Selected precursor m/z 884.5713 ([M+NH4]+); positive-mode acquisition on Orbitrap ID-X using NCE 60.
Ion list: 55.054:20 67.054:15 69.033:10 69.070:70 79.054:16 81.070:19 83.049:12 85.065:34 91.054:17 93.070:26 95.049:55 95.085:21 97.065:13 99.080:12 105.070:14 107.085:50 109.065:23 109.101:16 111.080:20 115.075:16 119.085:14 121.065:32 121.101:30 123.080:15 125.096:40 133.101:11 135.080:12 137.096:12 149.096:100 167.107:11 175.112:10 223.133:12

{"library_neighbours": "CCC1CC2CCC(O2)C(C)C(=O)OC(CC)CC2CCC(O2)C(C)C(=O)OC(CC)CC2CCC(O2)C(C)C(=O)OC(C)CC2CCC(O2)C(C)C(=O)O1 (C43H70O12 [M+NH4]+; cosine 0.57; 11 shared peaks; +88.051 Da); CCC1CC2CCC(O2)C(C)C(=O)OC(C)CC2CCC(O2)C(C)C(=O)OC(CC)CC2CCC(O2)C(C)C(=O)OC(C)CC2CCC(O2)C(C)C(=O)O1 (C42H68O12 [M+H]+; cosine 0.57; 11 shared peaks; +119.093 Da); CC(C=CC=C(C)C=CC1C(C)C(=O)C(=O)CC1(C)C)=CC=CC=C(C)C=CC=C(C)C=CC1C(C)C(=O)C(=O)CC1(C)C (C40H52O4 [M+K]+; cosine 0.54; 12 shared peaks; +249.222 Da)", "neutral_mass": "866.5392", "formula": "C47H78O14", "fragments": "149.096 C10H13O+, 95.049 C6H7O+, 69.070 C5H9+", "class": "Lipids and lipid-like molecules > Fatty Acyls > Fatty acids and conjugates", "np_class": "Polyketides > Polyethers", "smiles": "COC1CCC(OC2CC(C3(C)CCC4(CC(O)C(C)C(C(C)C=C(C)C(=O)C(C)CC(C)C(=O)O)O4)O3)OC3(OC(C4OC(O)(CO)C(C)CC4C)CC3C)C2C)OC1C", "name": "Dianemycin", "main_family": "Streptomycetaceae"}
